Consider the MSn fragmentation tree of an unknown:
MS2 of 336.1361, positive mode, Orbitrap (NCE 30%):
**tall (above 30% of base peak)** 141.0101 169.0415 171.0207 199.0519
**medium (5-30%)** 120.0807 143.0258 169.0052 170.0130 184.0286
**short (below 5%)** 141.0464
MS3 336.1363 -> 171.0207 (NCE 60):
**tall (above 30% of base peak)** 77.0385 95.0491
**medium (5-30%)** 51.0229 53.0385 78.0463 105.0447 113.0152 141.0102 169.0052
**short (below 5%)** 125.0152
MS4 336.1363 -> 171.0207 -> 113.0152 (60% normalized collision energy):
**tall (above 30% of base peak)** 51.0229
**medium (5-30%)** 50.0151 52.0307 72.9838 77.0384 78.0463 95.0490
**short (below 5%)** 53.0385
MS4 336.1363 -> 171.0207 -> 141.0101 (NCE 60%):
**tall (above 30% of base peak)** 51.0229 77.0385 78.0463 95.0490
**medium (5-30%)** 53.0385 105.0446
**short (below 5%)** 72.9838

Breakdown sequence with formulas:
C18H23ClNO3+ -(C10H15NO)-> C8H8ClO2+ -(C2H2O2)-> C6H6Cl+
C18H23ClNO3+ -(C10H15NO)-> C8H8ClO2+ -(CH2O)-> C7H6ClO+
ADDUCT: [M+H]+
FORMULA: C18H22ClNO3
SMILES: CCOc1c(CNCC(O)c2ccccc2)cc(Cl)cc1OC
